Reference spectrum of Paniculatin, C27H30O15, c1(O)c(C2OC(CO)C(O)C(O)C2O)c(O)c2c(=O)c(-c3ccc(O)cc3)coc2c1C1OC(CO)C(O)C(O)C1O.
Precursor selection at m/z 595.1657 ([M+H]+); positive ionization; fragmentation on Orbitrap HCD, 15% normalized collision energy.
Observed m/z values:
355.0818 8
409.0922 9
427.1041 7
457.1132 100
475.1240 32
481.1142 14
511.1243 11
523.1251 12
541.1343 10
559.1449 17
577.1562 12
595.1668 20
